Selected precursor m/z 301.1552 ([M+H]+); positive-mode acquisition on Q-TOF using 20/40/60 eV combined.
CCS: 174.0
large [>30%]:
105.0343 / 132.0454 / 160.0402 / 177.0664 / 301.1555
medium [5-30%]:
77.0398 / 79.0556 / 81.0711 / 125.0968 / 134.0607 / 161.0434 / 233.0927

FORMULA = C17H20N2O3
GROUPS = amide; phenol; benzene ring; indole
SMILES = O=C(NC1CCOC2(CCC2)C1)c1cc2cc(O)ccc2[nH]1
NAME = 5-hydroxy-N-{5-oxaspiro[3.5]nonan-8-yl}-1H-indole-2-carboxamide
